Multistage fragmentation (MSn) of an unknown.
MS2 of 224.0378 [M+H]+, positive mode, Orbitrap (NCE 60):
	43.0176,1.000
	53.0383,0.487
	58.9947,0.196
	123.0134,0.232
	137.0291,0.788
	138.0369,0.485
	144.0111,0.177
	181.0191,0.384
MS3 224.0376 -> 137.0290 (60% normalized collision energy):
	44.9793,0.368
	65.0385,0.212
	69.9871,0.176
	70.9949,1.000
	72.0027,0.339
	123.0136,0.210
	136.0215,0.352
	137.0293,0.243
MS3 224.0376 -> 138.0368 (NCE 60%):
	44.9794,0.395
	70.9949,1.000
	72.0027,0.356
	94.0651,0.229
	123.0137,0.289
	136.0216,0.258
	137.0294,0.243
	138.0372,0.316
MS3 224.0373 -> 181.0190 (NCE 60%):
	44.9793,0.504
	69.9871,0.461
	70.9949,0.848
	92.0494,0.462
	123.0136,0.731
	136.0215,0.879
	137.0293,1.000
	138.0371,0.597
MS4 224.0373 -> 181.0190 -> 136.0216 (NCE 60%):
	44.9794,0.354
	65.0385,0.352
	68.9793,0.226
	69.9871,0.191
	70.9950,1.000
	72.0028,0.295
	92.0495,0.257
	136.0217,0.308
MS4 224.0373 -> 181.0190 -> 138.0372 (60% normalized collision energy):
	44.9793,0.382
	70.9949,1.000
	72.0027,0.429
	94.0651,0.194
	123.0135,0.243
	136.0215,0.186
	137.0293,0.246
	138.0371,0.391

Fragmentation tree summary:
C10H10NO3S+ -(C3H3O3)-> C7H7NS+
C10H10NO3S+ -(C3H2O3)-> C7H8NS+
C10H10NO3S+ -(C2H3O)-> C8H7NO2S+ -(CHO2)-> C7H6NS+
Q: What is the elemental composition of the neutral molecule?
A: C10H9NO3S
Q: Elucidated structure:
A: c1(-c2nc(C)c(C(=O)O)s2)ccc(C)o1
